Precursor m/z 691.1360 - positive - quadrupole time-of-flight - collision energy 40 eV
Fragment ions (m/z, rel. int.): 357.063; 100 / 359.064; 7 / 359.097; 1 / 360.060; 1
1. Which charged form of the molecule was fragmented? [2M+Na]+
2. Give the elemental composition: C14H14N4O4S
3. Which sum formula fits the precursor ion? C28H28N8NaO8S2+
